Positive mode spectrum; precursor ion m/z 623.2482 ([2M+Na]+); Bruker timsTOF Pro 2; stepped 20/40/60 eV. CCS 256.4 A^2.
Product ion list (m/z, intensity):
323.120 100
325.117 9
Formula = C17H20N2OS
